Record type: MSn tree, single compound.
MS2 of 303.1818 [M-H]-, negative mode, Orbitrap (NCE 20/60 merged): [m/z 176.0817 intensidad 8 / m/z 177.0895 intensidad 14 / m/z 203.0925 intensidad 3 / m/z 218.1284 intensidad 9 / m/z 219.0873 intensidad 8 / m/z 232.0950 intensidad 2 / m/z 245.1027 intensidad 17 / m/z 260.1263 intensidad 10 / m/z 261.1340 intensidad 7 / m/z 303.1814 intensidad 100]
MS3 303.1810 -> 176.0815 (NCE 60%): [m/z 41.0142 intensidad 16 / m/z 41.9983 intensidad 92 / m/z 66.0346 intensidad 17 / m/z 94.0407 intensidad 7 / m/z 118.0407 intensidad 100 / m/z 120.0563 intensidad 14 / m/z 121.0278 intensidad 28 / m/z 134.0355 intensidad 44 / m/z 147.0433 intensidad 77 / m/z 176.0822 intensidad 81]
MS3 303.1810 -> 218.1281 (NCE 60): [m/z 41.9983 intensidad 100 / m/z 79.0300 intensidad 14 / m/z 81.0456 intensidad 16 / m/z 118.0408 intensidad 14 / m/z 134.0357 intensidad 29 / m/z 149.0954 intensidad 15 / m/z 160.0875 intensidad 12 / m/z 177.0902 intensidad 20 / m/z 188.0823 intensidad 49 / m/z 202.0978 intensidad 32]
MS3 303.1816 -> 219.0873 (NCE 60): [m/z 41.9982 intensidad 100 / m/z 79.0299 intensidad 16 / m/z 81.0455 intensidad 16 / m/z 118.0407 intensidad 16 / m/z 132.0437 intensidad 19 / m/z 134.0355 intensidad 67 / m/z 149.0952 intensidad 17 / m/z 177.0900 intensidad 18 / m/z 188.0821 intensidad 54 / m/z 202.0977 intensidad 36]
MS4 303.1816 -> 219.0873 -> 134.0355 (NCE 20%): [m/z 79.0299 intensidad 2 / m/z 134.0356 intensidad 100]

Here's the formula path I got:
C16H23N4O2- -(C6H12)-> C10H11N4O2-
1. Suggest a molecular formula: C16H24N4O2
2. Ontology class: Purines and purine derivatives
3. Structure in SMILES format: O=c1n(CCC)c(=O)c2[nH]c(C3CCCC3)nc2n1CCC
